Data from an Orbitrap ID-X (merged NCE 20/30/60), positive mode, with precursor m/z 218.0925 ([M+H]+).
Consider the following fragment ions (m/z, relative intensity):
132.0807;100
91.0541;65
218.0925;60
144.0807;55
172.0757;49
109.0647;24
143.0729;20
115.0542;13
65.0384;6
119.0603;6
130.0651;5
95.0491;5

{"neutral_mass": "217.0851", "precursor_ion": "C11H12N3O2+", "formula": "C11H11N3O2", "rdbe": "8", "groups": "carboxylic acid; benzene ring", "smiles": "c1(C(=O)O)nnn(-c2cccc(C)c2)c1C"}
